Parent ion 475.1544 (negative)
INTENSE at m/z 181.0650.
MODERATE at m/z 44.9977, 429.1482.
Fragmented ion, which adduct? [M+HCOO]-. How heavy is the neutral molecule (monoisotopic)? 430.1562. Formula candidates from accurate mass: C22H26N2O5S (-0.1 ppm), C16H27N6O4PS (+2.3 ppm), C16H29Cl2FN4O4 (+2.8 ppm), C21H31ClO5S (-4.4 ppm); 103 CHNOPSFCl formulas within 5 ppm. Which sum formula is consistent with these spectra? C22H26N2O5S. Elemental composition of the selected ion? C23H27N2O7S-. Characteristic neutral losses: CH2O2 (formic acid from the adduct) to 429.1482. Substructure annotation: amide; methoxy; sulfonamide; benzene ring; piperidine. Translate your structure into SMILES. COC1(CNC(=O)C2c3ccccc3Oc3ccccc32)CCN(S(C)(=O)=O)CC1. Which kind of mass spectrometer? Orbitrap ID-X. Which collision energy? NCE 20.
